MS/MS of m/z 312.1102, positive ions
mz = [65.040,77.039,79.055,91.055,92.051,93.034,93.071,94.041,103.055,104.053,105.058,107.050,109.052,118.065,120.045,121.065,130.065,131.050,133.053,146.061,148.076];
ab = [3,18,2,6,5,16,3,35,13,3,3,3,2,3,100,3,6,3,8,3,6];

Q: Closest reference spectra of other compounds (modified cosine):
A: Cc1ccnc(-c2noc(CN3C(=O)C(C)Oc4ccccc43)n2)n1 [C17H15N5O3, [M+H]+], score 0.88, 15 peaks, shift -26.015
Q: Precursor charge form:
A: [M+H]+
Q: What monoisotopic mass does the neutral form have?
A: 311.1018
Q: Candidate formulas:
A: C15H13N5O3 (+3.5 ppm), C13H15F2N5S (+4.2 ppm), C10H13F4N5O2 (+7.7 ppm), C12H23ClNO4P (-7.7 ppm), C10H11F2N9O (-8.2 ppm); 40 CHNOPSFCl formulas within 10 ppm
Q: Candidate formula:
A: C15H13N5O3
Q: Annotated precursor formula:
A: C15H14N5O3+
Q: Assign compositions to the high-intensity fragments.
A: 148.076 C9H10NO+, 133.053 C6H5N4+, 130.065 C9H8N+, 120.045 C7H6NO+, 103.055 C8H7+, 93.034 C6H5O+, 91.055 C7H7+, 77.039 C6H5+
Q: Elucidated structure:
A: CC1Oc2ccccc2N(Cc2nc(-c3ncc[nH]3)no2)C1=O
Q: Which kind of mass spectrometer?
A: Bruker timsTOF Pro 2
Q: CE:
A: 60 eV
Q: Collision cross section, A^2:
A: 178.8
